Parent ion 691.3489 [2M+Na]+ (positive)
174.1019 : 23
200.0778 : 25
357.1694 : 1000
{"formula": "C20H22N4O", "fragments": "357.1694 C20H22N4NaO+", "rdbe": "12", "smiles": "O=C(NCc1ccc2ccccc2c1)NCc1cn2c(n1)CCCC2", "instrument": "Bruker timsTOF Pro 2", "collision_energy": "40 eV", "ccs": "253.5"}
